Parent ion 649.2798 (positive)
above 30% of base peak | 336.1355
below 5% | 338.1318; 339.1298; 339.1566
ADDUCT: [2M+Na]+
NEUTRAL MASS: 313.1460
FORMULA: C14H23N3O3S
PRECURSOR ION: C28H46N6NaO6S2+
FRAGMENTS: 336.1355 C14H23N3NaO3S+
RDBE: 5
INSTRUMENT: Bruker timsTOF Pro 2
COLLISION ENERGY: 20 eV
CCS: 243.6
